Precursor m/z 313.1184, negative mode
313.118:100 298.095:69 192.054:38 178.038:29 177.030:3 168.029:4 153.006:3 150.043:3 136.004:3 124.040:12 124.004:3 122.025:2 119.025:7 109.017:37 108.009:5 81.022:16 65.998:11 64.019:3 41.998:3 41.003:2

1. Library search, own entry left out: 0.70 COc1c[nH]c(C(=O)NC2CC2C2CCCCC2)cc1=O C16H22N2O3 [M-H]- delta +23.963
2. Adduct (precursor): [M-H]-
3. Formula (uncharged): C17H18N2O4
4. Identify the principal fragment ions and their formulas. 298.095 C16H14N2O4-; 192.054 C9H8N2O3-; 109.017 C5H3NO2-
5. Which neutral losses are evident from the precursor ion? CH3 (a methyl radical) to 298.095
6. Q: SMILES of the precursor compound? O=c1cc(C(=O)N2CCOC(c3ccccc3)C2)[nH]cc1OC
7. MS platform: Orbitrap ID-X, MSn scans merged into one pseudo-MS2
8. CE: merged NCE 20/40/45/60
